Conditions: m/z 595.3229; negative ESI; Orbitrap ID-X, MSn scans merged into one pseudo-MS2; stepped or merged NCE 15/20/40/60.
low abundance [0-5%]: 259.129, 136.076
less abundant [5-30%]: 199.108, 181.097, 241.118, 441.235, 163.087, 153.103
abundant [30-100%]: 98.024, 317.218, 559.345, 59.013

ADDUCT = [M+Cl]-
FORMULA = C25H48N6O8
NEUTRAL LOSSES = ClH (hydrogen chloride) to 559.345
CLASS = Organic acids and derivatives > Carboxylic acids and derivatives > Carboxylic acid derivatives
NP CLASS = Fatty acids / Fatty amides / N-acyl amines
SMILES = CC(=O)N(O)CCCCCNC(=O)CCC(=O)N(O)CCCCCNC(=O)CCC(=O)N(O)CCCCCN
NAME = deferoxamine
MAIN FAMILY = Streptomycetaceae
